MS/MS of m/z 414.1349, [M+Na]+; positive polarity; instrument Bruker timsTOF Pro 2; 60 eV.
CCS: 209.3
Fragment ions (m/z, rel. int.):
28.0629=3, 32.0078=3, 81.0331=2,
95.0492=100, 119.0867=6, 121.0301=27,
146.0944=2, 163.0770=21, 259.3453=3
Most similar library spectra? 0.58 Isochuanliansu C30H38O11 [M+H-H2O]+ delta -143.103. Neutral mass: 391.1453. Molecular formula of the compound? C20H25NO5S. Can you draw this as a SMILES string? CCCOc1ccc(C(=O)N(Cc2ccc(C)o2)C2CCS(=O)(=O)C2)cc1.
